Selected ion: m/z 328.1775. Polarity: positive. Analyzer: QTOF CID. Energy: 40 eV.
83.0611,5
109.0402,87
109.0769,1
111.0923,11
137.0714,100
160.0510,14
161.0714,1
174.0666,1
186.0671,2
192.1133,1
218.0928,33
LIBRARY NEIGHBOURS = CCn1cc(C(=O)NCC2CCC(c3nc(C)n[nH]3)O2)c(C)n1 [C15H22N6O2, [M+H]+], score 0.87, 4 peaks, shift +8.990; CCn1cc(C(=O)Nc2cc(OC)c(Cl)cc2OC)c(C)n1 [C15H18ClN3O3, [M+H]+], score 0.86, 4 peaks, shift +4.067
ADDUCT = [M+H]+
CANDIDATE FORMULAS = C17H21N5O2 (+2.1 ppm), C13H26FNO7 (+2.7 ppm), C13H29NO6S (-4.1 ppm), C9H26ClN9S (-5.6 ppm), C12H19F2N9 (-8.9 ppm); 30 CHNOPSFCl formulas within 10 ppm
FORMULA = C17H21N5O2
RDBE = 10
SMILES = CCn1nc(C)cc1C(=O)Nc1nc2ccccc2n1CCOC
